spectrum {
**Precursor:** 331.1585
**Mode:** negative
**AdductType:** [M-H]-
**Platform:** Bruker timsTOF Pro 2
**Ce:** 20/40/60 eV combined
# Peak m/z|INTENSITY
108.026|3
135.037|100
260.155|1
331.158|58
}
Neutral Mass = 332.1649
Formula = C17H21FN4O2
Fragments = 135.037 C7H4FN2-
Smiles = CN(C)C1(CNC(=O)C(=O)Nc2ccc(F)c(C#N)c2)CCCC1
Name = N'-(3-cyano-4-fluorophenyl)-N-{[1-(dimethylamino)cyclopentyl]methyl}ethanediamide
